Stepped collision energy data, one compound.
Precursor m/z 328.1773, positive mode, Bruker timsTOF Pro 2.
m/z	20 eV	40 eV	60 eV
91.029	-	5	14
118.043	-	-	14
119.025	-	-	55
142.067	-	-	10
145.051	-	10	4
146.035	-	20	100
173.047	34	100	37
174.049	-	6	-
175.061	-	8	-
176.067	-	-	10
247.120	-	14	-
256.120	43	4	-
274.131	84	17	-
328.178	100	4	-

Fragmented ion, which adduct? [M+H]+. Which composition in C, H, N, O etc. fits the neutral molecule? C17H21N5O2. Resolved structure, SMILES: O=C(c1ccc(-n2cncn2)nc1)N1CCC(OCC2CC2)CC1.
